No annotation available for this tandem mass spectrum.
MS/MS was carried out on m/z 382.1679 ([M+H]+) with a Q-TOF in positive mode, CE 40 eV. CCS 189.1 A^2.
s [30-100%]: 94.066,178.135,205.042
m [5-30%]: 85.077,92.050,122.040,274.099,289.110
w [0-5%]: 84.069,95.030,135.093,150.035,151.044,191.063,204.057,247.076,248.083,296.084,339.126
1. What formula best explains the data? C20H20FN5O2
2. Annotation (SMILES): O=C(c1nn(-c2ccc(F)cc2)cc1O)N1CCN(Cc2cccnc2)CC1
3. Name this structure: 1-(4-fluorophenyl)-3-{4-[(pyridin-3-yl)methyl]piperazine-1-carbonyl}-1H-pyrazol-4-ol
